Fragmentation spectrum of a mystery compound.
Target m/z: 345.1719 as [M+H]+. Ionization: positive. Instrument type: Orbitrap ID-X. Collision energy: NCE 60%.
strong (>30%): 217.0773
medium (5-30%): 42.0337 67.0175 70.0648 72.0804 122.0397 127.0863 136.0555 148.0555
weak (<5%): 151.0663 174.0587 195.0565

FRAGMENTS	217.0773 C12H10FN2O+; 127.0863 C6H11N2O+; 72.0804 C4H10N+; 70.0648 C4H8N+; 42.0337 C2H4N+
FORMULA	C18H21FN4O2
RDBE	10
SMILES	Cc1nn(-c2ccc(F)cc2)c(C)c1C(=O)N1CC(=O)N(C)C(C)C1
